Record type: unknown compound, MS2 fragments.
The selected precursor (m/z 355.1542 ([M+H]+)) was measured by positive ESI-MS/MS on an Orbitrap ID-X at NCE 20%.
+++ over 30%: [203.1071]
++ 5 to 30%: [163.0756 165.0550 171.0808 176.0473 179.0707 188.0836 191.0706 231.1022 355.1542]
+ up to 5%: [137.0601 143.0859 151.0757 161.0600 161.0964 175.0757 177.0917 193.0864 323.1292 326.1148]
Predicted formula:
C21H22O5
Identity:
4-methoxy-6-[7-methoxy-3-methyl-5-[(E)-prop-1-enyl]-2,3-dihydro-1-benzofuran-2-yl]-1,3-benzodioxole
Elucidated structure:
CC=Cc1cc(OC)c2c(c1)C(C)C(c1cc(OC)c3c(c1)OCO3)O2
